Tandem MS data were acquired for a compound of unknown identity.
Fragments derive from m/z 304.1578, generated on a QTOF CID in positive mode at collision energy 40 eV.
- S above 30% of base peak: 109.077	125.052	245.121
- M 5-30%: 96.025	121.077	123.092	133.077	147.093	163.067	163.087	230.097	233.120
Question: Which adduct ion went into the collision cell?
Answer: [M+H]+
Question: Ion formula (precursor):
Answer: C15H19FN5O+
Question: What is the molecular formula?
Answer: C15H18FN5O
Question: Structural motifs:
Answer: amide, pyridine, pyrrolidine, pyrazole, aryl fluoride
Question: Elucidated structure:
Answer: Cc1c(C2CN(c3ccc(F)cn3)CC2C(N)=O)cnn1C
